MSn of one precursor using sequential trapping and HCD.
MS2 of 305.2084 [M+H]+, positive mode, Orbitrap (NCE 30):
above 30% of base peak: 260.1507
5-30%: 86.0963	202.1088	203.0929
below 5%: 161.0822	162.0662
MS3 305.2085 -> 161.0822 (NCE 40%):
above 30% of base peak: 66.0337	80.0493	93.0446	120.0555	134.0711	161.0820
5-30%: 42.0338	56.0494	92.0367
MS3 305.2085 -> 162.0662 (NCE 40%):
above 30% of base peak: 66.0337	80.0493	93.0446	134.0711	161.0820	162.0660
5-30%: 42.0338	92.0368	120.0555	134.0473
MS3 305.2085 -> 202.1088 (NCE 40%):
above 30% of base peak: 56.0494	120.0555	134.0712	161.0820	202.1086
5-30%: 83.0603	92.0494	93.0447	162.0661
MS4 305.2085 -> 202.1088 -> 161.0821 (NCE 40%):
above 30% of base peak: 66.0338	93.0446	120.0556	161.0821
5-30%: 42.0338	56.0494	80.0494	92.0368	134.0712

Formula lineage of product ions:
C15H25N6O+ -(C7H16N2O)-> C8H9N4+
C15H25N6O+ -(C7H17N3)-> C8H8N3O+
C15H25N6O+ -(C5H13NO)-> C10H12N5+ -(C2H3N)-> C8H9N4+
- So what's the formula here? C15H24N6O
- Any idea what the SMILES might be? Cc1nn(C)c(-n2ccnc2C)c1C(=O)NC(C)CN(C)C
